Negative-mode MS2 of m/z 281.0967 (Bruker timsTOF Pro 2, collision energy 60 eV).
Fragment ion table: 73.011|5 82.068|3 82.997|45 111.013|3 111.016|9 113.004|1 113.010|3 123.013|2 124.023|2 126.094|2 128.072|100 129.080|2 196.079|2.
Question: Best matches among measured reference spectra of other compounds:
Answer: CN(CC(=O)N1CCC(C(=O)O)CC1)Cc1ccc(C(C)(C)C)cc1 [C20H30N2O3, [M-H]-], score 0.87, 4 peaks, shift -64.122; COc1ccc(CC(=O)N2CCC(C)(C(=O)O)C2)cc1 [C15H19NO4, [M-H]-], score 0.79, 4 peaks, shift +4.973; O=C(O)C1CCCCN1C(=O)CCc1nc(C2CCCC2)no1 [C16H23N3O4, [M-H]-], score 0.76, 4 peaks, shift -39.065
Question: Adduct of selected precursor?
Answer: [M-H]-
Question: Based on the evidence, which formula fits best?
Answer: C13H18N2O3S
Question: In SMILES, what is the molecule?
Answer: Cc1nc(CCC(=O)N2CCCC2(C)C(=O)O)cs1
